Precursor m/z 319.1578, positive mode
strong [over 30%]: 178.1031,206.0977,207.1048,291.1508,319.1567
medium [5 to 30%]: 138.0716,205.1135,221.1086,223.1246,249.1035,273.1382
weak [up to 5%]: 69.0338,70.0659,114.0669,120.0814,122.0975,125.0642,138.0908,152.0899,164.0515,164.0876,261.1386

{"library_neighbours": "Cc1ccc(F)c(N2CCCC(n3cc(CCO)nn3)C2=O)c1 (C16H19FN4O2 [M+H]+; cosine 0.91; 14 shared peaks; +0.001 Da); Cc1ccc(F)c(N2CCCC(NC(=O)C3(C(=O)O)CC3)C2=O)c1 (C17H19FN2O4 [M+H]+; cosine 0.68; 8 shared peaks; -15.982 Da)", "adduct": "[M+H]+", "formula": "C16H19FN4O2", "precursor_ion": "C16H20FN4O2+", "fragments": "206.0977 C12H13FNO+; 178.1031 C11H13FN+; 138.0716 C8H9FN+; 70.0659 C4H8N+", "smiles": "Cc1cc(F)ccc1N1CCCC(n2cc(CCO)nn2)C1=O", "instrument": "Bruker timsTOF Pro 2", "collision_energy": "20 eV", "ccs": "245.3"}
